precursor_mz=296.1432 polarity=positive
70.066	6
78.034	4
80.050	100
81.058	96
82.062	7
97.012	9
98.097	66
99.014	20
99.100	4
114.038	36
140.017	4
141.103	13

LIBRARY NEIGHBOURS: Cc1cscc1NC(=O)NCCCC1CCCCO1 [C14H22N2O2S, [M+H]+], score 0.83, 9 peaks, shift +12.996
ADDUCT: [M+H]+
FORMULA: C14H21N3O2S
PRECURSOR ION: C14H22N3O2S+
SMILES: CC(=O)N1CCC(CNC(=O)Nc2ccc(C)s2)CC1
INSTRUMENT: Bruker timsTOF Pro 2
COLLISION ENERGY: 60 eV
CCS: 168.2
